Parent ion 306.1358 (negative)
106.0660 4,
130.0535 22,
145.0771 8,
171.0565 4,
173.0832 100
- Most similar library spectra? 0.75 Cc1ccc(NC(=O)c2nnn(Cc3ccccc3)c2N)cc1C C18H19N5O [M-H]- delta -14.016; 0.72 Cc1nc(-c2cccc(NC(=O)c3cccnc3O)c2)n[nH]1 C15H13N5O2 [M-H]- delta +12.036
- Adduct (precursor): [M-H]-
- What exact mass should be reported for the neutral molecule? 307.1433
- Formulas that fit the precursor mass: C17H17N5O (-0.8 ppm), C9H19ClFN9 (-1.7 ppm), C12H17F4N5 (+3.5 ppm), C16H21NO5 (+3.6 ppm), C14H23F2NO2S (+4.3 ppm); 12 CHNOPSFCl formulas within 5 ppm
- Which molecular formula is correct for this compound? C17H17N5O
- MS2 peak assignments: 173.0832 C9H9N4-, 130.0535 C8H6N2-, 106.0660 C7H8N-
- Candidate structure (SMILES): Cc1cn(-c2ccc(NC(=O)Nc3ccccc3C)cc2)nn1
- Identified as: DDX3-IN-1
- Which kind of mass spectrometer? Orbitrap ID-X
- Which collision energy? NCE 20
